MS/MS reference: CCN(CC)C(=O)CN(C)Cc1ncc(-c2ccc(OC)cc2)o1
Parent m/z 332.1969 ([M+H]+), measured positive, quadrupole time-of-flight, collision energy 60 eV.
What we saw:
mz = { 77.039,79.054,86.097,89.038,90.047,92.026,103.054,105.070,107.050,118.042,133.065,135.045 };
h = { 12,9,3,3,8,2,10,5,6,21,100,31 };
Ion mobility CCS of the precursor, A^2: 185.8
